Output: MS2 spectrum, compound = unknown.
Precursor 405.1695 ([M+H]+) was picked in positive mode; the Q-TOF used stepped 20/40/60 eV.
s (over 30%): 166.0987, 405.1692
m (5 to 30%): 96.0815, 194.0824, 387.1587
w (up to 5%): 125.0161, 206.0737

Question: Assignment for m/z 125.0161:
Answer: C7H6Cl+
Question: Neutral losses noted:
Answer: H2O (water) to 387.1587
Question: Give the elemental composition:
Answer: C20H25ClN4O3
Question: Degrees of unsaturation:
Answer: 10
Question: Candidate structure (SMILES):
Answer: O=C(Cn1nc2n(c1=O)CCCCC2)N1CCC(O)(Cc2ccc(Cl)cc2)C1
